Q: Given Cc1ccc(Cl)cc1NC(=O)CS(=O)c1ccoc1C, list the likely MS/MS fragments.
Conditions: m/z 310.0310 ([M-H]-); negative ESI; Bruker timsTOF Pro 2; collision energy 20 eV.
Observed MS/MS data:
# HIGH (above 30% of base peak)
140.027 [C7H7ClN-], 228.997
# MID (5-30%)
143.017 [C6H7O2S-], 145.053 [C9H7NO-], 180.022 [C9H7ClNO-]
# LOW (below 5%)
125.006 [C6H5OS-], 127.993, 310.031 [C14H13ClNO3S-]
Collision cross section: 166.8
